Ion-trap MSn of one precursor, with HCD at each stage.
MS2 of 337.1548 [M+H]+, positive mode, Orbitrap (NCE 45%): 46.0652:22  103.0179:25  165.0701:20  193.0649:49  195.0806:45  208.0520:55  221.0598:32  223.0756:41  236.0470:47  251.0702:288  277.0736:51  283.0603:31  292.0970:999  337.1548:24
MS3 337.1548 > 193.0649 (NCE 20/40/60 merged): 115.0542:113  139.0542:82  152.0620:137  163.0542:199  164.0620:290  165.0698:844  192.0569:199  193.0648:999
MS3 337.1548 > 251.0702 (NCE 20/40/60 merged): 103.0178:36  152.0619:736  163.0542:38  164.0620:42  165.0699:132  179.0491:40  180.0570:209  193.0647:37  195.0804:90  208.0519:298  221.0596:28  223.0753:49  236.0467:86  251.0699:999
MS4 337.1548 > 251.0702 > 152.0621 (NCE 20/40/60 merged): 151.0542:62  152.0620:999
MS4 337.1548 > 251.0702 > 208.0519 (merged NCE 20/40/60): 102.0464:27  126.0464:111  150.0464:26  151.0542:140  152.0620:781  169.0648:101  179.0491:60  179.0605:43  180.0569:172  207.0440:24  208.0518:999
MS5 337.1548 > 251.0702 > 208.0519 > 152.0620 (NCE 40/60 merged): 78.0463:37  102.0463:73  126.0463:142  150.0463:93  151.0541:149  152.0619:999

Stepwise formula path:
C20H21N2O3+ -(C6H12N2O2)-> C14H9O+
C20H21N2O3+ -(C4H10N2)-> C16H11O3+ -(C2H3O)-> C14H8O2+ -(C2O2)-> C12H8+
From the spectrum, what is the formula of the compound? C20H20N2O3
Predicted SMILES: c1(C(=O)c2ccc(N=C(C)N(C)C)cc2)coc2ccc(OC)cc12
